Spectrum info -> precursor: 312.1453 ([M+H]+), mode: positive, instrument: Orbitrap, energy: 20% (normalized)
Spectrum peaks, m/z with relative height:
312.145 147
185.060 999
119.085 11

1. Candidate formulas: C16H17N5O2 (-0.6 ppm), C8H19ClFN9O (-1.6 ppm), C11H18ClN9 (+2.1 ppm), C13H23F2NO3S (+4.3 ppm); 14 CHNOPSFCl formulas within 5 ppm
2. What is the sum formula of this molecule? C16H17N5O2
3. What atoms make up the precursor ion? C16H18N5O2+
4. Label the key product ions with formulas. 185.060 C12H9O2+
5. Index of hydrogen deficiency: 11
6. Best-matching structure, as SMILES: CCCn1nnc(NC(=O)c2cc3ccccc3cc2OC)n1
